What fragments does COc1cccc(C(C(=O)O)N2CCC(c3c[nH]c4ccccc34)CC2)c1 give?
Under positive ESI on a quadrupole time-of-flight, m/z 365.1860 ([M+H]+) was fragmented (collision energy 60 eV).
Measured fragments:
DOMINANT, > 30 %: 109.065 [C7H9O+]; 94.042 [C6H6O+]
INTERMEDIATE, 5–30 %: 165.055 [C9H9O3+]; 157.088; 156.081 [C11H10N+]; 144.081 [C10H10N+]; 137.060 [C8H9O2+]; 130.066 [C9H8N+]; 123.044 [C7H7O2+]; 121.065 [C8H9O+]; 118.066 [C8H8N+]; 91.055 [C7H7+]; 84.081 [C5H10N+]; 82.065 [C5H8N+]; 79.054 [C6H7+]; 77.039 [C6H5+]
